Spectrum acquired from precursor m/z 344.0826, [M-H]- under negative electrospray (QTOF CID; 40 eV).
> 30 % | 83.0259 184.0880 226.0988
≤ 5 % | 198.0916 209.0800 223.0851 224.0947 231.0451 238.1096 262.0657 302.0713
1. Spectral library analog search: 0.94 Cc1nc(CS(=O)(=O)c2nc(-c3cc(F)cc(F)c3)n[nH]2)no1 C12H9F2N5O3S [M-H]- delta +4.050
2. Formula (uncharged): C15H15N5O3S
3. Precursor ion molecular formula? C15H14N5O3S-
4. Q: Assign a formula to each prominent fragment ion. 302.0713 C13H12N5O2S-, 184.0880 C11H10N3-, 83.0259 C3H3N2O-
5. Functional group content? sulfone, benzene ring
6. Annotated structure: Cc1nc(CS(=O)(=O)c2nc(-c3ccc4c(c3)CCC4)n[nH]2)no1
